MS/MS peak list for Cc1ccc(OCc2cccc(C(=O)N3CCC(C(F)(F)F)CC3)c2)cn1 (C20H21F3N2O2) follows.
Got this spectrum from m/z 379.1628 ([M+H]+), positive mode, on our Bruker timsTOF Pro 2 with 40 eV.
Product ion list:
[
(119.0499,100)
(226.0871,66) [C14H12NO2+]
(118.0422,37)
(91.0549,25)
(271.1190,13)
(198.0924,7)
(379.1638,6) [C20H22F3N2O2+]
(90.0469,5) [C7H6+]
(244.0967,3) [C12H13F3NO+]
]
CCS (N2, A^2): 184.9
